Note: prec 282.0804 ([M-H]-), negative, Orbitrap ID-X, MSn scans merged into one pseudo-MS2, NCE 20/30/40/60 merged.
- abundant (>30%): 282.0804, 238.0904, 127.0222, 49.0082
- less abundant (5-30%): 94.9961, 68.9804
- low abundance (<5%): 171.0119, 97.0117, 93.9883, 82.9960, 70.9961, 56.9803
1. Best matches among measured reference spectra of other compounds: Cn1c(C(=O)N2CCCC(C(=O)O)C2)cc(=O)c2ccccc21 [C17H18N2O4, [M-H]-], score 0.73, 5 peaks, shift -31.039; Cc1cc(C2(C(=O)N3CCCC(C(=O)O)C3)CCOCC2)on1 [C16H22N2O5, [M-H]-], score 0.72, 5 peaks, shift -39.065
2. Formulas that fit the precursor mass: C11H19F2NOS2 (+0.2 ppm), C13H17NO4S (-0.5 ppm), C14H10FN5O (+2.6 ppm), C14H18FNS2 (+4.3 ppm); 13 CHNOPSFCl formulas within 5 ppm
3. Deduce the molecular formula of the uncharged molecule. C13H17NO4S
4. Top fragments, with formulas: 238.0904 C12H16NO2S-; 127.0222 C6H7OS-; 49.0082 C4H-
5. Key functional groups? carboxylic acid, amide, methoxy, piperidine, thiophene
6. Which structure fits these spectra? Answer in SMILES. s1ccc(COC)c1C(=O)N1CCCC(C(=O)O)C1
